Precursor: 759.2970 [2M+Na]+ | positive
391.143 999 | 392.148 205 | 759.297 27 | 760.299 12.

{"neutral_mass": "368.1536", "formula": "C21H21FN2O3", "instrument": "Bruker timsTOF Pro 2", "collision_energy": "20 eV", "ccs": "276.7"}
